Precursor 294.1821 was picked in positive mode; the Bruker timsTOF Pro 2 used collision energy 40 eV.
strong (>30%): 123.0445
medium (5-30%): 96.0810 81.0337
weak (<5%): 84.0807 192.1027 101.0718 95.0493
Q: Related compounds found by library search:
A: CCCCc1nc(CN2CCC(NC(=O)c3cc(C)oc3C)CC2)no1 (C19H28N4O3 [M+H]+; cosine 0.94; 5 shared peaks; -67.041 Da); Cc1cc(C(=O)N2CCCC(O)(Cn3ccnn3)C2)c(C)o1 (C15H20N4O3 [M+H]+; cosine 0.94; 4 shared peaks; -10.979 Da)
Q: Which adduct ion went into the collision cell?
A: [M+H]+
Q: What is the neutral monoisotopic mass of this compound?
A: 293.1739
Q: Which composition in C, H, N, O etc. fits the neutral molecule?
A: C15H23N3O3
Q: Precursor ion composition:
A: C15H24N3O3+
Q: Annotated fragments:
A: 123.0445 C7H7O2+, 96.0810 C6H10N+, 81.0337 C5H5O+
Q: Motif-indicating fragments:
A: 84.0807 = tetrahydropyridinium (piperidine type)
Q: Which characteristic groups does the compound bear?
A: amide; tertiary amine; piperidine; furan
Q: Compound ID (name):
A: 2,5-dimethyl-N-{1-[(methylcarbamoyl)methyl]piperidin-4-yl}furan-3-carboxamide
Q: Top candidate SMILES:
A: CNC(=O)CN1CCC(NC(=O)c2cc(C)oc2C)CC1
